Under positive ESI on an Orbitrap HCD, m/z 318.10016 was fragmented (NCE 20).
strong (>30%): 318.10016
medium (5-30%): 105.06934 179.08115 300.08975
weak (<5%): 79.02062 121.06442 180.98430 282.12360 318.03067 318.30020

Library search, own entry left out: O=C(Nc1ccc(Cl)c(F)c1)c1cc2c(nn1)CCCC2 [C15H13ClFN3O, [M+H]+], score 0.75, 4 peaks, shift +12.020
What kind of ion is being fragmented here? [M+H]+
Exact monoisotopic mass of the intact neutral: 317.0931
Suggest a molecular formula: C16H16ClN3O2
What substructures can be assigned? amide, methoxy, benzene ring, aryl chloride
Compound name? N-(5-Chloro-2-methoxyphenyl)-5,6,7,8-tetrahydrocinnoline-3-carboxamide
Molecular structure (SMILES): COc1ccc(Cl)cc1NC(=O)c1cc2c(nn1)CCCC2
